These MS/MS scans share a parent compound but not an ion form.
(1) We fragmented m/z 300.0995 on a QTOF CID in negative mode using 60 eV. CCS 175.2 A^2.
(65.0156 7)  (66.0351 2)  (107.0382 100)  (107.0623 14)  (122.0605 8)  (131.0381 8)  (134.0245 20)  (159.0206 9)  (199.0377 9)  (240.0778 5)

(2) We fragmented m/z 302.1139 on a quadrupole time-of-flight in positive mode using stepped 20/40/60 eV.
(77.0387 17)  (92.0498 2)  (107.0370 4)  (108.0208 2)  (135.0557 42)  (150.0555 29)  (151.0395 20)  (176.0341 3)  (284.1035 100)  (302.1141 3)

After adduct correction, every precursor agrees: 301.1068 from 300.0995 as [M-H]-, 301.1066 from 302.1139 as [M+H]+.
{"formula": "C15H15N3O4", "fragments": "from the [M-H]- precursor, 134.0245 C7H4NO2-; 131.0381 C8H5NO-; 122.0605 C7H8NO-; 107.0623 C6H7N2-; 107.0382 C6H5NO-", "smiles": "c1(C(=O)O)ccc(NC(=O)c2cc(C3CC3)[nH]n2)cc1OC"}
